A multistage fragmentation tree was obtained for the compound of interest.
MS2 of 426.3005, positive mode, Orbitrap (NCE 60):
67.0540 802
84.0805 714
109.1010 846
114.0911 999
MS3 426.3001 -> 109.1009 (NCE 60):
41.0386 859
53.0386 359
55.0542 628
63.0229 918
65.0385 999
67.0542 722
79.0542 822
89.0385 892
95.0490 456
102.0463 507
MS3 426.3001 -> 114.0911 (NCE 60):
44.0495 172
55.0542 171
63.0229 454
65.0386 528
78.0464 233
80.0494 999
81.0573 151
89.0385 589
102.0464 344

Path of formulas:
C27H40NO3+ -(C19H27NO3)-> C8H13+
C27H40NO3+ -(C21H28O2)-> C6H12NO+
{"adduct": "[M+H]+", "formula": "C27H39NO3", "smiles": "CC1=C2C(=O)C3C(CC=C4CC(O)CCC43C)C2CCC12OC1CC(C)CNC1C2C", "name": "Jervine", "main_genus": "Veratrum"}
